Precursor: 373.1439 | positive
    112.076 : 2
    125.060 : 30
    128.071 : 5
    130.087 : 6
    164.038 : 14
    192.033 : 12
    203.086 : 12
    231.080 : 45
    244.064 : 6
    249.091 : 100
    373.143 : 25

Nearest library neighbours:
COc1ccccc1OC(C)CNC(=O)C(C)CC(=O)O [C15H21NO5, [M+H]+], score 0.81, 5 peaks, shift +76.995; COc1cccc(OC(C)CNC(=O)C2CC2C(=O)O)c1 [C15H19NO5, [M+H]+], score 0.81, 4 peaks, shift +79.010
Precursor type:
[M+H]+
Neutral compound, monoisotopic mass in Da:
372.1355
Give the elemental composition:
C16H24N2O6S
Major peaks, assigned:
249.091 C9H17N2O4S+, 231.080 C9H15N2O3S+, 192.033 C6H10NO4S+, 164.038 C5H10NO3S+, 125.060 C7H9O2+
Which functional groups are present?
carboxylic acid, methoxy, sulfonamide, benzene ring, piperidine
SMILES:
COc1cccc(OC(C)CNS(=O)(=O)N2CCC(C(=O)O)CC2)c1
MS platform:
Bruker timsTOF Pro 2
Which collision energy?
20 eV
Collision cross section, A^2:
178.8
